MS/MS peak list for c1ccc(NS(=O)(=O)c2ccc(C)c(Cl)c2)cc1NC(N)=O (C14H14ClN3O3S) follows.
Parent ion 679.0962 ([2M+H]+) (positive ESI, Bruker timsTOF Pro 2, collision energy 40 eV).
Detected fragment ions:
over 30% | 323.025 [C14H12ClN2O3S+], 340.052 [C14H15ClN3O3S+]
5 to 30% | 134.048
up to 5% | 149.035
Ion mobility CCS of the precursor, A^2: 246.0
